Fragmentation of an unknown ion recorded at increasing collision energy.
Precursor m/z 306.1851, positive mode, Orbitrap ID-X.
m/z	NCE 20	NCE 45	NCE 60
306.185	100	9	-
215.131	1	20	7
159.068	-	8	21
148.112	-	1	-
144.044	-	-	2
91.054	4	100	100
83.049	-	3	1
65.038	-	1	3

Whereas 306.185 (C21H24NO+) is the most intense fragment under gentle conditions, 91.054 (C7H7+) prevails under harsh ones.
ADDUCT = [M+H]+
FRAGMENTS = 215.131 C14H17NO+; 159.068 C10H9NO+; 91.054 C7H7+
FORMULA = C21H23NO
SMILES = CC1(C)CC(=O)C=C(N(Cc2ccccc2)c2ccccc2)C1
